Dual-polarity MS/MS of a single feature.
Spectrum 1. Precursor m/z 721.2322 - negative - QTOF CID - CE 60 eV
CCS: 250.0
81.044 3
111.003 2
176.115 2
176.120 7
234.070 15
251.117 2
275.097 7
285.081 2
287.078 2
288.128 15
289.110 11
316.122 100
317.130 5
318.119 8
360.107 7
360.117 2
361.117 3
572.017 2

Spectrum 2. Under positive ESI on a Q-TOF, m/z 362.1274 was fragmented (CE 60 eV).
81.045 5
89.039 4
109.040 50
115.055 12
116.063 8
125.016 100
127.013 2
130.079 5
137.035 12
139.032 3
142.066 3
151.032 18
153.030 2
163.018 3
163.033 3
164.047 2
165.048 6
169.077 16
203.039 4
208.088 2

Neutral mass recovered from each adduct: 361.1197 from 721.2322 as [2M-H]-, 361.1201 from 362.1274 as [M+H]+.
Formula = C18H20ClN3O3
Fragments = from the [M+H]+ precursor, 151.032 C9H8Cl+, 137.035 C6H5N2O2+, 125.016 C7H6Cl+, 115.055 C9H7+, 109.040 C5H5N2O+
Name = 5-[2-(4-chlorophenyl)azepane-1-carbonyl]-1-methyl-1H-pyrazole-3-carboxylic acid
Smiles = C1CCCCN(C(=O)c2cc(C(=O)O)nn2C)C1c1ccc(Cl)cc1
